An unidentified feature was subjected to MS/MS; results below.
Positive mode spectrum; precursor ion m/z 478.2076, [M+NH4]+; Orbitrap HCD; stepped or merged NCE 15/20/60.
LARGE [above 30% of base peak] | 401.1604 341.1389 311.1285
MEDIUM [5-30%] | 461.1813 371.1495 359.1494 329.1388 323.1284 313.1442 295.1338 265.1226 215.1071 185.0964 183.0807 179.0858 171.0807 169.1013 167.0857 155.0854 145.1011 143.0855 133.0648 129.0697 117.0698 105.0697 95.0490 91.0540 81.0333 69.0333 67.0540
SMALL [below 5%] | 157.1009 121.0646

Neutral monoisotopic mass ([M+NH4]+): 478.2076 - 18.0338 = 460.1738 Da
Candidates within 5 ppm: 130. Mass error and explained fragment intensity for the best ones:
C19H25N8O4P +0.3 ppm, 100%
C24H28O9 +1.0 ppm, 98%
C18H21FN10O4 +1.4 ppm, 100%
Parsimony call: C24H28O9 (+1.0 ppm, RDBE 11) beats C19H25N8O4P, which covers the fragments equally but needs more heteroatom kinds.
Subformula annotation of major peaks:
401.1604 C22H25O7+, loss of C2H7NO2
371.1495 C21H23O6+, loss of C3H9NO3
359.1494 C20H23O6+, loss of C4H9NO3
341.1389 C20H21O5+, loss of C4H11NO4
311.1285 C19H19O4+, loss of C5H13NO5
265.1226 C18H17O2+, loss of C6H15NO7
81.0333 C5H5O+, loss of C19H27NO8
Give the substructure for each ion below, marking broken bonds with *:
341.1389 *CC12C(=O)CC(C)C3(CC(c4ccoc4)OC3=O)C1CCC(*)C21CO1
81.0333 *C(*)c1ccoc1
These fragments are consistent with Teucryeminone, C24H28O9 (CC(=O)OCC12C(=O)CC(C)C3(CC(c4ccoc4)OC3=O)C1CCC(OC(C)=O)C21CO1).
